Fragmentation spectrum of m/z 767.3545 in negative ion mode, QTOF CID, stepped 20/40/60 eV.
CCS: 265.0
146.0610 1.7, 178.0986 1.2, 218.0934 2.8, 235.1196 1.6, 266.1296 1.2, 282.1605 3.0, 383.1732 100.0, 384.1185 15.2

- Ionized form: [2M-H]-
- what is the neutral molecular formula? C20H24N4O4
- Propose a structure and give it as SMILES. CN(Cc1ccc(C(=O)O)cc1)C(=O)C1CCC(=O)N(C)C1c1cnn(C)c1
